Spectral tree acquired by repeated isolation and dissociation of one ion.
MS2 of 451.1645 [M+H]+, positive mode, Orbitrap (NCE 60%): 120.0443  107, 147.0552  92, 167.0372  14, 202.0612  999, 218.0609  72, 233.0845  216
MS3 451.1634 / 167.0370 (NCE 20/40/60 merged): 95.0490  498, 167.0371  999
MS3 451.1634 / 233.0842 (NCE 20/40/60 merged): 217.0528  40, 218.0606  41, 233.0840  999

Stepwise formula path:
C23H24ClN6O2+, minus C15H16N4O2 gives C8H8ClN2+
C23H24ClN6O2+, minus C10H10N4O2 gives C13H14ClN2+
Formula: C23H23ClN6O2
Class: Azoles / Triazoles
Smiles: COc1ccc(-n2nccn2)c(C(=O)N2CCCC2(C)c2nc3c(C)c(Cl)ccc3[nH]2)c1
Name: Nemorexant
